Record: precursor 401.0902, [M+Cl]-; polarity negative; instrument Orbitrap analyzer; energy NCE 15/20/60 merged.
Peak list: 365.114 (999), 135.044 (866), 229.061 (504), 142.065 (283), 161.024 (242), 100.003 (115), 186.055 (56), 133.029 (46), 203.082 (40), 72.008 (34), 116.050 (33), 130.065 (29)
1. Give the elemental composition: C20H18N2O5
2. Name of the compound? N-Caffeoyltryptophan
3. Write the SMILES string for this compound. O=C(C=Cc1ccc(O)c(O)c1)NC(Cc1c[nH]c2ccccc12)C(=O)O
